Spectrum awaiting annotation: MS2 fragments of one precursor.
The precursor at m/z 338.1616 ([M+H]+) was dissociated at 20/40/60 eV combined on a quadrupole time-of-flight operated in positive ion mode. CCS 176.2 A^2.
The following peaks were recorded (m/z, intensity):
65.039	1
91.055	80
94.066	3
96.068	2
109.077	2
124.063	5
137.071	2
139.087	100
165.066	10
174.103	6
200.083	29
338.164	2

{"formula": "C18H19N5O2", "smiles": "n1(C)ccc(C)c(NC(=O)Nc2ccn(Cc3ccccc3)n2)c1=O"}
